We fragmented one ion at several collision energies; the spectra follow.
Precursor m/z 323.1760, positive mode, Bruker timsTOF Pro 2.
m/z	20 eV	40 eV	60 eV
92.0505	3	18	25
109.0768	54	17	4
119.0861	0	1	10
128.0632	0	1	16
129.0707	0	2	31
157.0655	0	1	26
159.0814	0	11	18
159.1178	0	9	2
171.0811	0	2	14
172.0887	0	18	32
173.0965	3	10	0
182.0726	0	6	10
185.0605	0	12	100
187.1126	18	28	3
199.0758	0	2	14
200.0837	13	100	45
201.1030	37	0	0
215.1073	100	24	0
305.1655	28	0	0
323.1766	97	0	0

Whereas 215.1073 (C14H15O2+) is the most intense fragment under gentle conditions, 185.0605 (C12H9O2+) prevails under harsh ones.
1. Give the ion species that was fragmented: [M+H]+
2. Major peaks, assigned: 305.1655 C20H21N2O+; 215.1073 C14H15O2+; 201.1030 C12H13N2O+; 200.0837 C13H12O2+; 199.0758 C13H11O2+; 187.1126 C13H15O+; 185.0605 C12H9O2+; 172.0887 C12H12O+
3. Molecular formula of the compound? C20H22N2O2
4. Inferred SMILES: Cc1cc2c(cc1C)C1(CCO2)CC1C(=O)NCc1ccccn1
